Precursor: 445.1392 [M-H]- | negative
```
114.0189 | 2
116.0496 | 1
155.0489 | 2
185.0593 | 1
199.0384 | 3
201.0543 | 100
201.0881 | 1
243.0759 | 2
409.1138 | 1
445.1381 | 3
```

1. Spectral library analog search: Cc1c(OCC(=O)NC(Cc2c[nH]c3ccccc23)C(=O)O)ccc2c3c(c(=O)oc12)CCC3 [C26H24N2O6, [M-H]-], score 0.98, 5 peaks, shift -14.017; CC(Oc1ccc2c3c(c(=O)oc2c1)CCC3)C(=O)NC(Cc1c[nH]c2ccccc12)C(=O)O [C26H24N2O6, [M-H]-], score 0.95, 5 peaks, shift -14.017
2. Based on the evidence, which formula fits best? C25H22N2O6
3. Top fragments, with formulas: 201.0543 C12H9O3-
4. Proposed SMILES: O=C(COc1ccc2c3c(c(=O)oc2c1)CCC3)NC(Cc1c[nH]c2ccccc12)C(=O)O
5. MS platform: Orbitrap ID-X
6. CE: NCE 20/30/60 merged
